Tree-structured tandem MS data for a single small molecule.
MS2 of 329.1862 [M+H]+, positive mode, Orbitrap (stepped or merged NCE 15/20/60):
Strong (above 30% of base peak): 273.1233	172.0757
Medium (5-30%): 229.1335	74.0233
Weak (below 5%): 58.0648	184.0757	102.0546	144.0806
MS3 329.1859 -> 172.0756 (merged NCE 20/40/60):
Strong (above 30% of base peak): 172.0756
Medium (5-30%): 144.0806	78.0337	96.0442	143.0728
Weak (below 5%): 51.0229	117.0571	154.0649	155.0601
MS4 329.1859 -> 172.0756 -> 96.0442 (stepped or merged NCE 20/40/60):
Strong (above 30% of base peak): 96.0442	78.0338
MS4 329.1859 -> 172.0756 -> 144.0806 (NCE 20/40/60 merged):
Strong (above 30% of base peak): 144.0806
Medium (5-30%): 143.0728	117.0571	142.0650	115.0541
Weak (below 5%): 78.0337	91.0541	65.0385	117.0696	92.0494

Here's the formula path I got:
C19H25N2O3+ -(C8H15NO2)-> C11H10NO+ -(C6H4)-> C5H6NO+
C19H25N2O3+ -(C8H15NO2)-> C11H10NO+ -(CO)-> C10H10N+
formula	C19H24N2O3
smiles	CC(C)(C)OC(=O)NCCCOc1ccc(-c2ccccn2)cc1
